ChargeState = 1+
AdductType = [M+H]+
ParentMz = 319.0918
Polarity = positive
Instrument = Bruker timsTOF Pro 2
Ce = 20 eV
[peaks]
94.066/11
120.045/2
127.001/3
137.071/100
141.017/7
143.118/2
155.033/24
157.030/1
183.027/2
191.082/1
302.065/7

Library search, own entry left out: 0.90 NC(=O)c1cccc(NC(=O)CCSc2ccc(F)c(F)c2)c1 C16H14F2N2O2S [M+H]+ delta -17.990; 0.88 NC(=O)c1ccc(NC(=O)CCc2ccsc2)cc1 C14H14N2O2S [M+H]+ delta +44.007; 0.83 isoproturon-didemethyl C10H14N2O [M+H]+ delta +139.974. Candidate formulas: C16H15FN2O2S (+2.2 ppm), C11H15F5N2OS (+6.3 ppm), C18H13F3O2 (-7.0 ppm); 73 CHNOPSFCl formulas within 10 ppm. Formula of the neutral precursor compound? C16H15FN2O2S. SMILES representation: c1ccc(NC(=O)CCSc2ccc(F)cc2)cc1C(N)=O.
